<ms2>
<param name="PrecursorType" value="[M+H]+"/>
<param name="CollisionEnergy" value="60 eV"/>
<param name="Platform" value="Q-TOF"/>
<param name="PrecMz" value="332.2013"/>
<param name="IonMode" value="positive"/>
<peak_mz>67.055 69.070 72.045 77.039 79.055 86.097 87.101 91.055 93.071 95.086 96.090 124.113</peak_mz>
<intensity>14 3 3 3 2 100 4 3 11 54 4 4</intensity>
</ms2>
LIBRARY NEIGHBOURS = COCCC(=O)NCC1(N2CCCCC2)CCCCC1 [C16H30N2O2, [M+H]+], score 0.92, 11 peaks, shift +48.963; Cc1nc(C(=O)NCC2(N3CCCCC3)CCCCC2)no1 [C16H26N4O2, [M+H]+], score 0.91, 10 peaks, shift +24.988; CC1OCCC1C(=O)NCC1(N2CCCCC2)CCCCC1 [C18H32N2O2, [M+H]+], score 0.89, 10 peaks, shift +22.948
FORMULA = C15H29N3O3S
GROUPS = amide, tertiary amine, sulfonamide, piperidine
SMILES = CNS(=O)(=O)CC(=O)NCC1(N2CCCCC2)CCCCC1
